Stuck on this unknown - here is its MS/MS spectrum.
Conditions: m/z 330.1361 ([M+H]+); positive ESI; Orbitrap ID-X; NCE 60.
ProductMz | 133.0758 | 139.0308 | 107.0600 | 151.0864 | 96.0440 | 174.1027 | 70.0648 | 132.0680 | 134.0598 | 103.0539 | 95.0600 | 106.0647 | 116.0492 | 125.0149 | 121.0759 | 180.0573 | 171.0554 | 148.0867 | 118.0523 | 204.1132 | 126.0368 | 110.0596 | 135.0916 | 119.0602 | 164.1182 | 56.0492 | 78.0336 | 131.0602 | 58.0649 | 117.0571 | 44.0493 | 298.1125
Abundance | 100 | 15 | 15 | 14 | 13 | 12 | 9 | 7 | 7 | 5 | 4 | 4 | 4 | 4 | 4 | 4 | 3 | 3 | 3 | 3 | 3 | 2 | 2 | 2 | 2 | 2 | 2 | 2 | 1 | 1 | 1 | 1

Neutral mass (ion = [M+H]+): 330.1361 - 1.0073 = 329.1288 Da.
22 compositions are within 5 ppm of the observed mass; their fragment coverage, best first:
C17H20N3O2P -1.5 ppm, 99%
C18H20ClN3O -2.0 ppm, 99%
C14H21FN3O3P -5.0 ppm, 97%
C13H17F2N5O3 -3.4 ppm, 96%
C11H17ClFN9 +2.7 ppm, 93%
Tie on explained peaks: C18H20ClN3O vs C17H20N3O2P. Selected C18H20ClN3O at -2.0 ppm, RDBE 10.
Subformula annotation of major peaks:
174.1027 C10H12N3+, loss of C8H9ClO
139.0308 C8H8Cl+, loss of C10H13N3O
133.0758 C8H9N2+, loss of C10H12ClNO
132.0680 C8H8N2+, loss of C10H13ClNO
107.0600 C6H7N2+, loss of C12H14ClNO
103.0539 C8H7+, loss of C10H14ClN3O
96.0440 C5H6NO+, loss of C13H15ClN2
95.0600 C5H7N2+, loss of C13H14ClNO
70.0648 C4H8N+, loss of C14H13ClN2O
Hence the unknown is CN(C(=O)CCc1cccc(Cl)c1)C1CN(c2ccccn2)C1, corresponding to C18H20ClN3O.
